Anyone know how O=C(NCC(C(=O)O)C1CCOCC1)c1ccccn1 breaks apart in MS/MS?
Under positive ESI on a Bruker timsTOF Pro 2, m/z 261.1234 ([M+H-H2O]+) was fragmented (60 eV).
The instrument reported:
78.034 100 C5H4N+
79.054 9 C6H7+
86.096 6 C5H12N+
91.057 18
95.050 16 C6H7O+
96.045 7 C5H6NO+
106.029 7 C6H4NO+
CCS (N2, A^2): 159.1
